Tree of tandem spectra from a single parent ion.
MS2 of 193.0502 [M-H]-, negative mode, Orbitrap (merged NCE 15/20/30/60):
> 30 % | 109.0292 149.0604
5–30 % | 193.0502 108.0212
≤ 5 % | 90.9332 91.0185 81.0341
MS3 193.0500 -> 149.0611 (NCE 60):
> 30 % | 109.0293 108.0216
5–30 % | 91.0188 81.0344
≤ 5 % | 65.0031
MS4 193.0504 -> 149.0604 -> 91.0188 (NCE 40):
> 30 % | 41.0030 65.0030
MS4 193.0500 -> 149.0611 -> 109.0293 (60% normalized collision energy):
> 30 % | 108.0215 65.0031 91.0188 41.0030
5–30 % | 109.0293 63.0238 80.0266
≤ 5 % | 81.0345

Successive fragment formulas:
C10H9O4- -(CO2)-> C9H9O2- -(C3H6O)-> C6H3O-
C10H9O4- -(CO2)-> C9H9O2- -(C3H4)-> C6H5O2-
FORMULA: C10H10O4
SMILES: CC1(C(=O)O)COc2ccccc2O1
